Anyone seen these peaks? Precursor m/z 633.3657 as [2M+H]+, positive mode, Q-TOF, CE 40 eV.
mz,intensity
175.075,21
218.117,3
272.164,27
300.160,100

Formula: C18H24N2O3
Fragments: 300.160 C18H22NO3+, 272.164 C17H22NO2+, 175.075 C11H11O2+
Groups: amide; benzene ring
Smiles: CN(C(=O)c1ccccc1OCC1CC1)C1(C(N)=O)CCCC1
Name: N-(1-carbamoylcyclopentyl)-2-(cyclopropylmethoxy)-N-methylbenzamide
